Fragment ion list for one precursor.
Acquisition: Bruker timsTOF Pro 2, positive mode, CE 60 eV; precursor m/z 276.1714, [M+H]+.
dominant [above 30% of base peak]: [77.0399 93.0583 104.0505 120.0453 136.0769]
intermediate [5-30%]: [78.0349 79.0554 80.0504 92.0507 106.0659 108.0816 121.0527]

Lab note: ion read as [M+H]+, so M = 276.1714 - 1.0073 = 275.1641 Da.
We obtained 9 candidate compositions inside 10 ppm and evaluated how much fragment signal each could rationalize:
C8H21N9S +0.2 ppm, 47%
C15H21N3O2 +2.7 ppm, 100%
C10H22ClN7 +5.8 ppm, 38%
C8H18FN9O +8.3 ppm, 61%
Given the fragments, C15H21N3O2 is the most plausible formula (+2.7 ppm; RDBE 7).
Proposed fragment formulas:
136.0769 C8H10NO+, loss of C7H12N2O
120.0453 C7H6NO+, loss of C8H16N2O
104.0505 C7H6N+, loss of C8H16N2O2
93.0583 C6H7N+, loss of C9H15N2O2
77.0399 C6H5+, loss of C9H17N3O2
Assigned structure COc1cc(CCNC(=O)C2CC(N)C3CC23)ccn1; molecular formula C15H21N3O2.
